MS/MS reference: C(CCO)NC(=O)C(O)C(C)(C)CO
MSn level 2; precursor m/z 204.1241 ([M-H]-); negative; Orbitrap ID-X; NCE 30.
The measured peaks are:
strong (>30%): 102.0556 71.0498 74.0607 204.1234
medium (5-30%): 72.0451 99.0447 126.0918 44.0137 55.0185 100.0401
